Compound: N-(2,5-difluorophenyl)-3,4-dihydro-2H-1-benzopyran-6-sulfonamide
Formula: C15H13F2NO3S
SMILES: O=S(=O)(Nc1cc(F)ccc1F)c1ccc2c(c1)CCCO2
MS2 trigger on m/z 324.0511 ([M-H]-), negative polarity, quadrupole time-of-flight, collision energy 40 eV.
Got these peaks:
strong (>30%): 296.021 [C13H8F2NO3S-]
medium (5-30%): 324.053 [C15H12F2NO3S-] 232.059 217.034 212.052 128.032 [C6H4F2N-] 127.024
weak (<5%): 184.057
CCS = 171.4
